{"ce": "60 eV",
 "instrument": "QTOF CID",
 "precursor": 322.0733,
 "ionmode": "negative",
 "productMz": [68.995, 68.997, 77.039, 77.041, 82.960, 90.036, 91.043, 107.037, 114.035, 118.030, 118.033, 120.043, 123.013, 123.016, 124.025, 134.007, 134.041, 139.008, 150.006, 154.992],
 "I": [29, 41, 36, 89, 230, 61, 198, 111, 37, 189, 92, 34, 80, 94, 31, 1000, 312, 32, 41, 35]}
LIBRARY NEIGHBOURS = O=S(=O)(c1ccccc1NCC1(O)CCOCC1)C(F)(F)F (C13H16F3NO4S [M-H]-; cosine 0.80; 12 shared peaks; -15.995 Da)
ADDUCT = [M-H]-
FORMULA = C13H16F3NO3S
FRAGMENTS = 114.035 C8H4N-, 91.043 C6H5N-, 77.039 C6H5-
SMILES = O=S(=O)(c1ccccc1NCC1(O)CCCC1)C(F)(F)F
